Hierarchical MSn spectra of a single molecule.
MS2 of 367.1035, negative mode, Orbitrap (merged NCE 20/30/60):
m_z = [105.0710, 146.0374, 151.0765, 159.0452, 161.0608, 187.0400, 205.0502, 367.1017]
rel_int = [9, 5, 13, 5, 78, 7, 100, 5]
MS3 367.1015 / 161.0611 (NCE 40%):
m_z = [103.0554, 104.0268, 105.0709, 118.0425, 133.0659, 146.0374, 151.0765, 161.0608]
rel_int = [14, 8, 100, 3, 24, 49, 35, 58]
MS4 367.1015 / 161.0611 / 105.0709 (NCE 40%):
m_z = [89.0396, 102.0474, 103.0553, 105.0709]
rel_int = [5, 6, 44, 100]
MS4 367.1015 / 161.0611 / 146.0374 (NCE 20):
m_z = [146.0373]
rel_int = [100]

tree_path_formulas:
C17H19O9-, minus C7H10O7 gives C10H9O2-, minus C2O2 gives C8H9-
C17H19O9-, minus C7H10O7 gives C10H9O2-, minus CH3 gives C9H6O2-
Q: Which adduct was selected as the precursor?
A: [M-H]-
Q: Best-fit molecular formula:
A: C17H20O9
Q: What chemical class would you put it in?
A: Carbohydrates and carbohydrate conjugates
Q: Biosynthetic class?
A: Shikimates and Phenylpropanoids / Coumarins / Simple coumarins
Q: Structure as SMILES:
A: C1(O)C(O)C(CO)OC(Oc2cc3occc3cc2CCC(=O)O)C1O
Q: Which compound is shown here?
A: Cnidioside A
Q: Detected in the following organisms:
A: Ruta graveolens
